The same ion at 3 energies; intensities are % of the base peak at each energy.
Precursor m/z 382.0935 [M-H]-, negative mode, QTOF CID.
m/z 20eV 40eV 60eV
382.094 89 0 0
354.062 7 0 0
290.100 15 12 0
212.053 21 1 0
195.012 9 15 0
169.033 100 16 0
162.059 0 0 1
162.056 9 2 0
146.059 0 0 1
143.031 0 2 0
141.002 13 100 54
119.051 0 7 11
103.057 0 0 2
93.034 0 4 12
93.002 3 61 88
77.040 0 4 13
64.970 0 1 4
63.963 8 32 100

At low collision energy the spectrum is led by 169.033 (C8H9O2S-); at high energy, 63.963 (O2S-) takes over.
- Exercise: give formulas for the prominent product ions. 290.100 C16H14F2NO2-; 212.053 C10H8F2NO2-; 195.012 C9H7O3S-; 169.033 C8H9O2S-; 141.002 C6H5O2S-; 119.051 C8H7O-; 93.034 C6H5O-; 93.002 C2H5O2S-
- Which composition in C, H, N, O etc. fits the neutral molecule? C18H19F2NO4S
- Structure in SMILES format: CCS(=O)(=O)c1ccccc1C(=O)NC(C)c1cccc(OC(F)F)c1
